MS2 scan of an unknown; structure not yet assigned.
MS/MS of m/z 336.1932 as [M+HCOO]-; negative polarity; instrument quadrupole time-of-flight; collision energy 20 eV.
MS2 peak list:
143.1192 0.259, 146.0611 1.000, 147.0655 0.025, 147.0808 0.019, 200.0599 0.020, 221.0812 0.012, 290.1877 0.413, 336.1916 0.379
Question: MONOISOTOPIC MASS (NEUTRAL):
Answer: 291.1947
Question: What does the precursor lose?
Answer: CH2O2 (formic acid from the adduct) to 290.1877
Question: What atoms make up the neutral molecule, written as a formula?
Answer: C16H25N3O2
Question: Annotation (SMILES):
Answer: CCC(CC)CNC(=O)NCCc1cccc(C(N)=O)c1
